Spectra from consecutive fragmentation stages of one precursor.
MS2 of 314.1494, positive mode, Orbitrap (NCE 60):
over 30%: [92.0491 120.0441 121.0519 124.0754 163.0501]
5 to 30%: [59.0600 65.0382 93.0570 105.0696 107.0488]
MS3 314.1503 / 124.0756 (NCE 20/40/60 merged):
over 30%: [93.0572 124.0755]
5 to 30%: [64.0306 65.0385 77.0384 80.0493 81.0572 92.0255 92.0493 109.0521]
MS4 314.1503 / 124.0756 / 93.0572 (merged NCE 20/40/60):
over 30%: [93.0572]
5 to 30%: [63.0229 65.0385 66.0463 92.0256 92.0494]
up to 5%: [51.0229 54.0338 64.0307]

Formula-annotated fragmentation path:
C17H20N3O3+, minus C10H10N2O2 gives C7H10NO+, minus CH3O gives C6H7N+
ADDUCT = [M+H]+
FORMULA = C17H19N3O3
SMILES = CCOc1ccccc1C=NNC(=O)Nc1ccc(OC)cc1
